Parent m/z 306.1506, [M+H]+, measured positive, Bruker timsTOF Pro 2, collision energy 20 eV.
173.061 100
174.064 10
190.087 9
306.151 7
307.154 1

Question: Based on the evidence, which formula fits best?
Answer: C17H20FNO3
Question: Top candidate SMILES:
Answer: c1(C(=O)NC2(CF)CCOCC2)coc2ccc(CC)cc12
